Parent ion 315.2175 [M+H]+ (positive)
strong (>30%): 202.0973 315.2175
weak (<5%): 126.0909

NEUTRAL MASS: 314.2107
FORMULA: C18H26N4O
FRAGMENTS: 202.0973 C11H12N3O+
RDBE: 8
SMILES: Cc1ccn2cc(C(=O)NCCN(C)C3CCCCC3)nc2c1
INSTRUMENT: Orbitrap ID-X
COLLISION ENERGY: NCE 20%
